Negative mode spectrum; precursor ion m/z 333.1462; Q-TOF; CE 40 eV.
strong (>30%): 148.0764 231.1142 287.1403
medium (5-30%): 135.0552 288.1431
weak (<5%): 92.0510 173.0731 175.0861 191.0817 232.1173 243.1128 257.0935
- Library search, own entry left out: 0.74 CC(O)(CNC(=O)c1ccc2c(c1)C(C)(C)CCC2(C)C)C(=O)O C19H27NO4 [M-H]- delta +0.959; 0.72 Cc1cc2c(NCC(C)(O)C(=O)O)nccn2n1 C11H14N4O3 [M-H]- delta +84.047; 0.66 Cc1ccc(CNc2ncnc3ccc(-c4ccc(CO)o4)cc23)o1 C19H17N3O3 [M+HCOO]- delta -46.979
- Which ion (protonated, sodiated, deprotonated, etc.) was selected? [M+HCOO]-
- Suggest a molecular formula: C16H20N2O3
- Proposed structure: C(=O)(NC1CC2CCC1O2)c1cccc(NC(=O)CC)c1
